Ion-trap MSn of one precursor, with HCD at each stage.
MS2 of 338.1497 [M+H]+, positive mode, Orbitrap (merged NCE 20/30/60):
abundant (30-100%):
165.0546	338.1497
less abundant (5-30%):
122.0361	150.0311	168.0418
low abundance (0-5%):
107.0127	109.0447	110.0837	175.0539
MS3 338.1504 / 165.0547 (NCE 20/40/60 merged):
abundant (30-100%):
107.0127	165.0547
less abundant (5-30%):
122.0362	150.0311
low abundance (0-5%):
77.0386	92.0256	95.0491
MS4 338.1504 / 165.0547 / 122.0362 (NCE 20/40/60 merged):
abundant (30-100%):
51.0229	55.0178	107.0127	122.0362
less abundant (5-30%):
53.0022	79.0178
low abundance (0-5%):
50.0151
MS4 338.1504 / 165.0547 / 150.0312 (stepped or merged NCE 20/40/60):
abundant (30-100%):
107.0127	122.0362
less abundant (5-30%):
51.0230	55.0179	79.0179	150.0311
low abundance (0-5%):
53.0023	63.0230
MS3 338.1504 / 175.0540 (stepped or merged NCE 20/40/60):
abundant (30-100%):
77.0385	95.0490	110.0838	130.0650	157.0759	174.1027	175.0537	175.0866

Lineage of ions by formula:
C19H20N3O3+, minus C10H11N3 gives C9H9O3+, minus C2H3O gives C7H6O2+
C19H20N3O3+, minus C10H11N3 gives C9H9O3+, minus CH3 gives C8H6O3+
What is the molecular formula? C19H19N3O3
Structure, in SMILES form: COc1cccc(OC)c1C(=O)Nc1cnn(-c2ccccc2)c1C
